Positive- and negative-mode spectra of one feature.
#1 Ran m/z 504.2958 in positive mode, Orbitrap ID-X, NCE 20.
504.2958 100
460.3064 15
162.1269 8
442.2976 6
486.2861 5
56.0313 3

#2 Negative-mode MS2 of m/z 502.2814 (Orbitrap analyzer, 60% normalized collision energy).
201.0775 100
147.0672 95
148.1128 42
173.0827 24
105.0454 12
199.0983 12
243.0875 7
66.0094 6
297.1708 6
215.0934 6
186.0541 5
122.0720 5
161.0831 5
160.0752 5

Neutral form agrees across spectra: 503.2885 from 504.2958 as [M+H]+, 503.2887 from 502.2814 as [M-H]-.
What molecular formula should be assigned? C29H37N5O3
For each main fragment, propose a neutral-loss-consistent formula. from the [M-H]- precursor, 201.0775 C10H9N4O-; 199.0983 C11H11N4-; 173.0827 C9H9N4-; 148.1128 C10H14N-; 147.0672 C7H7N4-
Predicted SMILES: CCc1cc(CCC2(C3CCCC3)CC(O)=C(Cc3nc4nc(C)cc(C)n4n3)C(=O)O2)cc(CC)n1
Library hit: Filibuvir
